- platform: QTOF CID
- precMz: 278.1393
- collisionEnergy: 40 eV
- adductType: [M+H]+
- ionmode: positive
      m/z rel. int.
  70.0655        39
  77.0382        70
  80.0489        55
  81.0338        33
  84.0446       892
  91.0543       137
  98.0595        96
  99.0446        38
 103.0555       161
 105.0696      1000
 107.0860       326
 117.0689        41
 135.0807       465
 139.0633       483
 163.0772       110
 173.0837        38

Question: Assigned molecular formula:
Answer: C15H19NO4
Question: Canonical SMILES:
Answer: C(=O)(O)C1CC(NC(=O)COc2cc(C)ccc2C)C1
Question: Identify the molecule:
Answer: (1s,3s)-3-[2-(2,5-dimethylphenoxy)acetamido]cyclobutane-1-carboxylic acid
